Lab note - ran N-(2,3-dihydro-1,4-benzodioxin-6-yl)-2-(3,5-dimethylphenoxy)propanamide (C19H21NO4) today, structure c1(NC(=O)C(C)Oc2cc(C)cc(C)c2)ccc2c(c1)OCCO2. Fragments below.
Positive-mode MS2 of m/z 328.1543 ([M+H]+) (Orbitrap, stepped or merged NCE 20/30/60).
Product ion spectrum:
strong (>30%): 149.096 [C10H13O+] 206.081 [C11H12NO3+] 152.071 [C8H10NO2+] 178.086 [C10H12NO2+]
medium (5-30%): 105.070 [C8H9+] 328.154 [C19H22NO4+] 122.060 [C7H8NO+] 163.075 [C10H11O2+] 151.063 [C8H9NO2+] 123.080 [C8H11O+] 121.101 [C9H13+] 150.055 [C8H8NO2+] 161.060 [C10H9O2+] 207.089 [C11H13NO3+] 79.054 [C6H7+] 95.036 [C5H5NO+] 91.054 [C7H7+] 106.065 [C7H8N+]
weak (<5%): 120.080 [C8H10N+]
